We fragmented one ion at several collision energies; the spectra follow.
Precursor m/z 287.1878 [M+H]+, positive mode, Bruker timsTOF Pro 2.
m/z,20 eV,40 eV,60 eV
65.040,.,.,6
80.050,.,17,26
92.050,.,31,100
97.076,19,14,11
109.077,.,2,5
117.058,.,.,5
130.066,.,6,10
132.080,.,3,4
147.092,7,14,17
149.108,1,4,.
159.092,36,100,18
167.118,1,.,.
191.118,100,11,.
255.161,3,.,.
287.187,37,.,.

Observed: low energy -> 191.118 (C11H15N2O+) base peak; high energy -> 92.050 (C6H6N+) base peak.
FORMULA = C16H22N4O
SMILES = COC1CC(c2nc(C)c(C)[nH]2)N(Cc2ccccn2)C1
